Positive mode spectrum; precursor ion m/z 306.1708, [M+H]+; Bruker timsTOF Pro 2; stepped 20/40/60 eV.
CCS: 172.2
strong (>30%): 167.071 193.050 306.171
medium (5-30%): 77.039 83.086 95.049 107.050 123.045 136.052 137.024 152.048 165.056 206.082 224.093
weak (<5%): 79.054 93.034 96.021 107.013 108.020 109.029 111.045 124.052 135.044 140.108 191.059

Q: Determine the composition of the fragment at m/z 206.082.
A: C11H12NO3+
Q: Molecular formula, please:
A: C17H23NO4
Q: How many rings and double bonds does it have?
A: 7
Q: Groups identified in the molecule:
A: amide, methoxy, benzene ring
Q: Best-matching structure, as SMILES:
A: COc1cc(C(=O)N(C)C2CCCCC2)cc2c1OCCO2
